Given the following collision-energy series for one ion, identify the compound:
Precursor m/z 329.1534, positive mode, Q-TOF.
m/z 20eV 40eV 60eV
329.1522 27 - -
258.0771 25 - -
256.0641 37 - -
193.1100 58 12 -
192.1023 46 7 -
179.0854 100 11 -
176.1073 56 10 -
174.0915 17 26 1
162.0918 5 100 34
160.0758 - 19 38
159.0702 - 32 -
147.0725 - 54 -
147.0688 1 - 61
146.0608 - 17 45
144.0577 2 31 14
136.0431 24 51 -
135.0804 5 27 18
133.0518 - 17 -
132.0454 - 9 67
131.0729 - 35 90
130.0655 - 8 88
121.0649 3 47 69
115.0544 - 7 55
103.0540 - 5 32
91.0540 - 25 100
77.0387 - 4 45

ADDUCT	[M+H]+
FRAGMENTS	256.0641 C11H14NO4S+, 193.1100 C11H15NO2+, 192.1023 C11H14NO2+, 176.1073 C11H14NO+, 174.0915 C11H12NO+, 162.0918 C10H12NO+, 160.0758 C10H10NO+, 147.0688 C9H9NO+
FORMULA	C15H24N2O4S
SMILES	C1(c2cccc(OC)c2)CN(S(=O)(=O)N(CC)CC)CCO1
